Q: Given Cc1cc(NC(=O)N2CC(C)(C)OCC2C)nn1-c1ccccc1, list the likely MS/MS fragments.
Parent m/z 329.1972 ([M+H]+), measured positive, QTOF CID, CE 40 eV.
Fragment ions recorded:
strong (>30%): 200.0827 [C11H10N3O+]
medium (5-30%): 131.0613 130.1237 [C7H16NO+] 72.0812 [C4H10N+]
weak (<5%): 157.0772 [C10H9N2+] 133.0779 [C8H9N2+] 132.0817 130.0662
